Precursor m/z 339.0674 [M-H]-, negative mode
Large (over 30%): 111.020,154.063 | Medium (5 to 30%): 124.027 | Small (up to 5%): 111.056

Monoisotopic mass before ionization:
340.0738
Which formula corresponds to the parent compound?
C14H14ClFN4O3
Connectivity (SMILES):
O=C1NC(=O)C2(CCN(C(=O)NCc3c(F)cccc3Cl)C2)N1
Compound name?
N-[(2-chloro-6-fluorophenyl)methyl]-2,4-dioxo-1,3,7-triazaspiro[4.4]nonane-7-carboxamide
Instrument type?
Bruker timsTOF Pro 2
Energy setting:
60 eV
